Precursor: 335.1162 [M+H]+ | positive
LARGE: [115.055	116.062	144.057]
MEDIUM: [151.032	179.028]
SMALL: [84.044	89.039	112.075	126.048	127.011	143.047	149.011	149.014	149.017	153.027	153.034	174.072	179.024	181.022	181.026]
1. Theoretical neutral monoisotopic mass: 334.1084
2. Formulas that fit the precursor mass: C17H19ClN2O3 (+1.5 ppm), C11H21ClF2N2O5 (-5.3 ppm), C9H16FN8O3P (+6.7 ppm); 79 CHNOPSFCl formulas within 10 ppm
3. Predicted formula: C17H19ClN2O3
4. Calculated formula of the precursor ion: C17H20ClN2O3+
5. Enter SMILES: CCN1CC(C(=O)NC(C)c2cc3cc(Cl)ccc3o2)CC1=O
6. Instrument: Bruker timsTOF Pro 2
7. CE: 60 eV
8. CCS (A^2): 183.2
